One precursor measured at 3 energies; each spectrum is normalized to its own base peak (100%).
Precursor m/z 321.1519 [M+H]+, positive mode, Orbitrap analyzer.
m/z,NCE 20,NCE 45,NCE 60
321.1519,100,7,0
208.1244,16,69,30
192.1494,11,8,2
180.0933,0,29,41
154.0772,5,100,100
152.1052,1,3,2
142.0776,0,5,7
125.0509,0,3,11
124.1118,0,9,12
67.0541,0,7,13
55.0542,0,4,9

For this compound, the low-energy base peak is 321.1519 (C16H19F2N4O+) and the high-energy base peak is 154.0772 (C7H9FN3+).
- Which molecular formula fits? C16H18F2N4O
- Candidate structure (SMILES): CCc1ncnc(N2CCC(COc3ccc(F)cn3)C2)c1F
